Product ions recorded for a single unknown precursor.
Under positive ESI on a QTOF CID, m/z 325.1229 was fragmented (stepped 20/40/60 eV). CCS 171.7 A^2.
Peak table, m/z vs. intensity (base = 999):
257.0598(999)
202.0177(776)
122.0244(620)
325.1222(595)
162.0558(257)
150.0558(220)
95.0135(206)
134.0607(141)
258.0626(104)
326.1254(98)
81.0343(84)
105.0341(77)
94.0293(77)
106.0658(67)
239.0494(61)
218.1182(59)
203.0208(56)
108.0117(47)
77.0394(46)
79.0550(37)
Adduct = [M+H]+
Neutral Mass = 324.1144
Precursor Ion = C15H21N2O4S+
Fragments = 257.0598 C10H13N2O4S+; 202.0177 C7H8NO4S+; 162.0558 C9H8NO2+; 150.0558 C8H8NO2+; 134.0607 C8H8NO+; 122.0244 C6H4NO2+; 95.0135 C5H3O2+; 81.0343 C5H5O+
Formula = C15H20N2O4S
Smiles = C#CCN(C(=O)c1ccc(CNS(C)(=O)=O)o1)C1CCCC1
Name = N-cyclopentyl-5-(methanesulfonamidomethyl)-N-(prop-2-yn-1-yl)furan-2-carboxamide
